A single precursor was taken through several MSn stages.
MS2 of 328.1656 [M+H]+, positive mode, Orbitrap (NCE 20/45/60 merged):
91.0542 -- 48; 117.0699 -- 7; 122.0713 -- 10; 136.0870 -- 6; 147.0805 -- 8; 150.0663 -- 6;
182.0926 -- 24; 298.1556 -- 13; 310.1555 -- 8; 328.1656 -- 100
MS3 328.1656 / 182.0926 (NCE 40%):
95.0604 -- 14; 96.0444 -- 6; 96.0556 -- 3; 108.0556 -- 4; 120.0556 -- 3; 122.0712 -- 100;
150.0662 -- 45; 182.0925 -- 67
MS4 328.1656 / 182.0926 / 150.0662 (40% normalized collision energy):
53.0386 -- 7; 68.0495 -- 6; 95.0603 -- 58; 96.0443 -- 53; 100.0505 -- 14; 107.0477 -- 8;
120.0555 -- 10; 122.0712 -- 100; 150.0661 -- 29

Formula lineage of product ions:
C18H22N3O3+, minus C10H10O gives C8H12N3O2+, minus CH4O gives C7H8N3O+
1. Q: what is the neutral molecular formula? C18H21N3O3
2. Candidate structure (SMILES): C1Cc2nnc(C3OCCC3c3ccccc3)n2CC1C(=O)OC
